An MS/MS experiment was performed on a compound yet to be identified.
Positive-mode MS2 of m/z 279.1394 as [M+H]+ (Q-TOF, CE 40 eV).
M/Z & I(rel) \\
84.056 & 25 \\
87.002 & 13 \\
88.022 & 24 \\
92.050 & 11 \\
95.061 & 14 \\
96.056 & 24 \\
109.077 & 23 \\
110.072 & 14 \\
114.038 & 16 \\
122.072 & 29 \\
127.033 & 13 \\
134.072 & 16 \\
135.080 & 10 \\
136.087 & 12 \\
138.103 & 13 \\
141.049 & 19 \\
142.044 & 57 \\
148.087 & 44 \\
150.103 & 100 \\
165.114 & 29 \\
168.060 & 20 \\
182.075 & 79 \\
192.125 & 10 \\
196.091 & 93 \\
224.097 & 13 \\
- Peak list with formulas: 196.091 C9H14N3S+; 182.075 C8H12N3S+; 150.103 C8H12N3+; 148.087 C8H10N3+; 142.044 C5H8N3S+
- Propose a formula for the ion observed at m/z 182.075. C8H12N3S+
- So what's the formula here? C12H18N6S
- Output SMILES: CCc1nsc(N2CCCCC2c2n[nH]c(C)n2)n1
